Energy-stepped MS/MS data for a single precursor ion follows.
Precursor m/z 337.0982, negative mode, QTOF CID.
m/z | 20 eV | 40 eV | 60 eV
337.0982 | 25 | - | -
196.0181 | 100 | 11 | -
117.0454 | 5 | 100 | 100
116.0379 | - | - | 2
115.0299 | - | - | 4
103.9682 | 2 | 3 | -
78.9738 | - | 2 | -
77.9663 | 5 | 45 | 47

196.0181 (C7H6N3O2S-) rules the low-energy spectrum, and 117.0454 (C7H5N2-) rules the high-energy one.
1. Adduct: [M-H]-
2. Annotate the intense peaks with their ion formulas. 196.0181 C7H6N3O2S-, 117.0454 C7H5N2-, 77.9663 NO2S-
3. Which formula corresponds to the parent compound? C14H18N4O4S
4. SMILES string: C1(C)(CNC(=O)c2nc(S(N)(=O)=O)c3ccccn23)CCOC1
